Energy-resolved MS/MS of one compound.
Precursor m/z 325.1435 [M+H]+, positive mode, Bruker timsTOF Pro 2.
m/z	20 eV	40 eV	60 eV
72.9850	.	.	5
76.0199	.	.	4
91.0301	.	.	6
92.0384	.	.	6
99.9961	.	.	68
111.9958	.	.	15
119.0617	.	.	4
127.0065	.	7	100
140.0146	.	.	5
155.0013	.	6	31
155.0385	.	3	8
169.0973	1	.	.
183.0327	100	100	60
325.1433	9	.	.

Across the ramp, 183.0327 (C8H8ClN2O+) is the base peak at the low end and 127.0065 (C5H4ClN2+) at the high end.
{"fragments": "183.0327 C8H8ClN2O+; 155.0013 C6H4ClN2O+; 127.0065 C5H4ClN2+; 111.9958 C5H3ClN+", "formula": "C15H21ClN4O2", "smiles": "CCNc1ncc(C(=O)N2CCCC(NC(C)=O)C2)cc1Cl"}
